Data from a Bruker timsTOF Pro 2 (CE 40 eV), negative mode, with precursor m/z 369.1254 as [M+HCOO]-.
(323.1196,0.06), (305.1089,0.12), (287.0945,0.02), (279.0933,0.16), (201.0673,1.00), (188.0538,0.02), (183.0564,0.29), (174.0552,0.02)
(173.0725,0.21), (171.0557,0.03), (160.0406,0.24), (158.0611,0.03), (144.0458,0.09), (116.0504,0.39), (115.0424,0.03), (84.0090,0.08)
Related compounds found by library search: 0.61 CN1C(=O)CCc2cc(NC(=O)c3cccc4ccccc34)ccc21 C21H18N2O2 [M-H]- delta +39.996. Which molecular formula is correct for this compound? C19H17FN2O2. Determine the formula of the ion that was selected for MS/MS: C20H18FN2O4-. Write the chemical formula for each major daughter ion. 201.0673 C11H9N2O2-; 183.0564 C11H7N2O-; 116.0504 C8H6N-. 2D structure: N#CCc1cccc(C(=O)N2CC(O)CC2c2cccc(F)c2)c1.
